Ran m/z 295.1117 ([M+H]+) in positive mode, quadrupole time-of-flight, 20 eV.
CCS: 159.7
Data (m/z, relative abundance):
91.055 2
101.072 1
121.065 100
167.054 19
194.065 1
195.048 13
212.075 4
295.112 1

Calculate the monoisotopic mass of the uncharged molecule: 294.1038. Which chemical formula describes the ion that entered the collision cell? C14H19N2O3S+. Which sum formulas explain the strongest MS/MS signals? 195.048 C10H11O2S+; 167.054 C9H11OS+; 121.065 C8H9O+. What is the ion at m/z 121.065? C8H9O+. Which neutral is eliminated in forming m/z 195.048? C4H8N2O. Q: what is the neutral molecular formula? C14H18N2O3S. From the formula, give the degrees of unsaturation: 7. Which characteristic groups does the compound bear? amide, methoxy, urea, thioether, benzene ring. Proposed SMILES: c1ccc(CSCC(=O)NC(=O)NCC=C)cc1OC.
